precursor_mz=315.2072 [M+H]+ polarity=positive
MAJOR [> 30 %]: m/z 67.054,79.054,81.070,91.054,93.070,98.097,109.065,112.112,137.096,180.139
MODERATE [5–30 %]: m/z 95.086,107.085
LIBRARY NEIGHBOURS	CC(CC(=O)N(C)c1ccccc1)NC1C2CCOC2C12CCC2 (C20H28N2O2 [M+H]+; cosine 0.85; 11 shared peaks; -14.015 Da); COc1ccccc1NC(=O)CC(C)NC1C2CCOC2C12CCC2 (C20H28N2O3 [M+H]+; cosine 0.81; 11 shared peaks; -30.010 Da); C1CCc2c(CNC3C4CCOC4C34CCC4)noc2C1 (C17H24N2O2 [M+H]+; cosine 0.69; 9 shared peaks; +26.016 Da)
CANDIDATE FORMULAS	C12H26N8S (-0.6 ppm), C19H26N2O2 (+1.6 ppm), C18H31ClO2 (-4.2 ppm); 18 CHNOPSFCl formulas within 10 ppm
FORMULA	C19H26N2O2
PRECURSOR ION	C19H27N2O2+
SMILES	CC(CC(=O)Nc1ccccc1)NC1C2CCOC2C12CCC2
NAME	3-({4-oxaspiro[bicyclo[3.2.0]heptane-6,1'-cyclobutan]-7-yl}amino)-N-phenylbutanamide
INSTRUMENT	Bruker timsTOF Pro 2
COLLISION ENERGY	40 eV
CCS	180.4
